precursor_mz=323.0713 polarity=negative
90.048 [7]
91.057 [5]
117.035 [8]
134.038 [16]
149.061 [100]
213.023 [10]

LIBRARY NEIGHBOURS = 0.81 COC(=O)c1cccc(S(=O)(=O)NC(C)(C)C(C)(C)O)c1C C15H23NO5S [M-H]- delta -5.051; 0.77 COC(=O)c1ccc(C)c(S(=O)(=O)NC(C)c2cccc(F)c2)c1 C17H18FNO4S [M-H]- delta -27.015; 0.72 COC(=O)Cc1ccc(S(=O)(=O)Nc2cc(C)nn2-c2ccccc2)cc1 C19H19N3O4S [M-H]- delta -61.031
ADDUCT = [M-H]-
FORMULA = C14H16N2O5S
FRAGMENTS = 213.023 C9H9O4S-, 149.061 C9H9O2-, 134.038 C8H6O2-, 117.035 C8H5O-, 91.057 C7H7-, 90.048 C7H6-
SMILES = COC(=O)c1cccc(S(=O)(=O)Nc2c(C)noc2C)c1C
INSTRUMENT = Bruker timsTOF Pro 2
COLLISION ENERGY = 40 eV
CCS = 170.2
